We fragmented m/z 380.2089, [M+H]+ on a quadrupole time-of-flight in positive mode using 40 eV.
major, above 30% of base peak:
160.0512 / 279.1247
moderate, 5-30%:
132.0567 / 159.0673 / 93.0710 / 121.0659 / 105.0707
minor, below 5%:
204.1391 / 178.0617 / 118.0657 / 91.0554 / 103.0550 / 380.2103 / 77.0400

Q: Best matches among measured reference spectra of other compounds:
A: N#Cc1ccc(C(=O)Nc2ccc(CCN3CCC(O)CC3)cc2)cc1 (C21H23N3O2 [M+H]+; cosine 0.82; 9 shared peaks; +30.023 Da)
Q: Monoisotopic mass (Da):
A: 379.2008
Q: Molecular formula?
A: C21H25N5O2
Q: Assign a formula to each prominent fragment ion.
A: 279.1247 C16H15N4O+, 160.0512 C8H6N3O+, 159.0673 C8H7N4+, 132.0567 C7H6N3+, 93.0710 C7H9+
Q: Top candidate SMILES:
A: Cn1cnc2c(C(=O)NCc3ccccc3CN3CCCC3CO)ccnc21
